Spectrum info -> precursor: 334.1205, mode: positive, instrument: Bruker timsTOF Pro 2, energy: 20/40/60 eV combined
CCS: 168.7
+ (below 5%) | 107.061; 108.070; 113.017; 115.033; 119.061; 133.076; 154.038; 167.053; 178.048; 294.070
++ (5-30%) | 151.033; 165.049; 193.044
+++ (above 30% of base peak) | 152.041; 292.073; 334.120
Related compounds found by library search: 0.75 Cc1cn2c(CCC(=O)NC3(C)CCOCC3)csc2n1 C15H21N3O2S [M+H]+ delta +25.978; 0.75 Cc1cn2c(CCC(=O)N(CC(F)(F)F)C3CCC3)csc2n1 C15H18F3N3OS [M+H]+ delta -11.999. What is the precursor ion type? [M+H]+. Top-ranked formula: C14H18F3N3OS. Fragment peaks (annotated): 292.073 C11H13F3N3OS+; 178.048 C7H7F3NO+; 151.033 C7H7N2S+. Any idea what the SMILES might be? Cc1cn2c(CCC(=O)N(CC(F)(F)F)C(C)C)csc2n1.
